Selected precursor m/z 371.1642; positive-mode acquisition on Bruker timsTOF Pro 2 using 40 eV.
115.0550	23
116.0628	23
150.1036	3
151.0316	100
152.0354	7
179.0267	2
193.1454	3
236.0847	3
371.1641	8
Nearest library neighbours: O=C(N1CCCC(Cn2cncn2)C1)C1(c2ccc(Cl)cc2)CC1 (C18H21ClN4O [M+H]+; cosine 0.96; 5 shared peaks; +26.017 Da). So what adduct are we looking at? [M+H]+. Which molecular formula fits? C20H23ClN4O. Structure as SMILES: Cc1ccc(N2CCCN(C(=O)C3(c4ccc(Cl)cc4)CC3)CC2)nn1.
